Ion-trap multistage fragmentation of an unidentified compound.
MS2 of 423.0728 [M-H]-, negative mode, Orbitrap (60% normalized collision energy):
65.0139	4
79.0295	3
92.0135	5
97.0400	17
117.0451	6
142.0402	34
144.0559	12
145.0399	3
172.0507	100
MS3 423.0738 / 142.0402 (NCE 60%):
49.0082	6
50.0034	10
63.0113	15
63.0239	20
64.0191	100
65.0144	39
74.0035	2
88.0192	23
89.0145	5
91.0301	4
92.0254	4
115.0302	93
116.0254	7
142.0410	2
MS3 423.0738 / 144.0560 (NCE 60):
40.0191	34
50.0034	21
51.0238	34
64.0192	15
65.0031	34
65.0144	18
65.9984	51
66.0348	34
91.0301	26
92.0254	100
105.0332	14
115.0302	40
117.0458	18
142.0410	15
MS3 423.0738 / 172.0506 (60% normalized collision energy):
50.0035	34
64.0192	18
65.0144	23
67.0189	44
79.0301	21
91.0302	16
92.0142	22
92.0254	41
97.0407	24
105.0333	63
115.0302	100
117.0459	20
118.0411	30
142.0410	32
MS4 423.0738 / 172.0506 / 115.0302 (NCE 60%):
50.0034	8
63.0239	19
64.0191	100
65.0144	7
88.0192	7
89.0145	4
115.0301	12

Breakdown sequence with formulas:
C18H14F3N4O3S-, minus C10H10F3NO3S gives C8H4N3-
C18H14F3N4O3S-, minus C10H8F3NO3S gives C8H6N3-
- Give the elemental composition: C18H15F3N4O3S
- Elucidated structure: O=S(=O)(NCCn1ccn2nc(-c3ccco3)cc12)c1ccc(C(F)(F)F)cc1
